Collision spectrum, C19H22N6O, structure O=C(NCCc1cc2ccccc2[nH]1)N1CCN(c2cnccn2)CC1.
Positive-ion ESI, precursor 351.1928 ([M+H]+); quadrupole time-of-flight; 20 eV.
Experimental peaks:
351.1933, 15 <C19H23N6O+> / 208.1198, 4 <C9H14N5O+> / 191.0934, 2 <C9H11N4O+> / 187.0873, 100 <C11H11N2O+> / 165.1142, 61 <C8H13N4+> / 144.0818, 51 <C10H10N+> / 122.0723, 2 <C6H8N3+>
Ion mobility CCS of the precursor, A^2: 181.2
